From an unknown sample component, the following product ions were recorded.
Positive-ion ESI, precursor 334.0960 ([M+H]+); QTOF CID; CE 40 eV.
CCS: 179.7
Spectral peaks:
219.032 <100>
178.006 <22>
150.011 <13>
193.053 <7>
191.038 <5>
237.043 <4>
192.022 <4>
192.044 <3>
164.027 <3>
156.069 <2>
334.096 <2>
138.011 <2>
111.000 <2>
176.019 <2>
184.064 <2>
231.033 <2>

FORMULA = C16H16ClN3O3
NAME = 2-{1-[1-(4-chlorophenyl)-3-methyl-1H-pyrazol-4-yl]-N-cyclopropylformamido}acetic acid
SMILES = Cc1nn(-c2ccc(Cl)cc2)cc1C(=O)N(CC(=O)O)C1CC1
